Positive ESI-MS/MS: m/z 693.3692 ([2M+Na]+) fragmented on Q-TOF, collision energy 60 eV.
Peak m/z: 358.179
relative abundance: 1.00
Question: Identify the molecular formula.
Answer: C19H26FNO3
Question: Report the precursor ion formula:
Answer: C38H52F2N2NaO6+
Question: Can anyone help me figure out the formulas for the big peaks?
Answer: 358.179 C19H26FNNaO3+
